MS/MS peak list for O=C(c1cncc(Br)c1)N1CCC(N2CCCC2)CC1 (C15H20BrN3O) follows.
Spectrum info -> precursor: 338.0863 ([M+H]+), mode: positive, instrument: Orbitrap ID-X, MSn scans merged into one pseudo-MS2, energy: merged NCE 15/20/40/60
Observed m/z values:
strong (>30%): 183.9396 [C6H3BrNO+] 338.0869 [C15H21BrN3O+]
medium (5-30%): 72.0808 [C4H10N+] 84.0808 [C5H10N+] 153.1387 [C9H17N2+] 155.9445 [C5H3BrN+] 173.9552 267.0133 [C11H12BrN2O+]
weak (<5%): 76.0181 [C5H2N+] 110.0964 [C7H12N+] 212.9663 [C7H6BrN2O+]
